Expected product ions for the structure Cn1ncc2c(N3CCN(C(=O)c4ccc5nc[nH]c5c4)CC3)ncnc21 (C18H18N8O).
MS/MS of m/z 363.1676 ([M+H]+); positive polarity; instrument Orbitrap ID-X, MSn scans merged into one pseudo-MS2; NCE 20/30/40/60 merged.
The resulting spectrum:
**+++ [over 30%]** 90.0338, 117.0447, 145.0395, 145.0506
**++ [5 to 30%]** 63.0229, 64.0181, 135.0552, 363.1672
